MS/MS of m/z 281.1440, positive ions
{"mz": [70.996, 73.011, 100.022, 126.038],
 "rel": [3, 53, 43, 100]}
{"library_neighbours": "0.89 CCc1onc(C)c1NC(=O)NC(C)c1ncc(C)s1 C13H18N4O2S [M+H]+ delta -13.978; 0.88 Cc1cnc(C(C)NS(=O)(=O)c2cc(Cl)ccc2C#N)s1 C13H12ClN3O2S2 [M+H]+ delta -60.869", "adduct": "[M+H]+", "formula": "C13H20N4OS", "fragments": "126.038 C6H8NS+, 100.022 C4H6NS+", "smiles": "Cc1csc(C(C)NCc2nc(C(C)(C)C)no2)n1", "instrument": "Bruker timsTOF Pro 2", "collision_energy": "60 eV", "ccs": "164.2"}
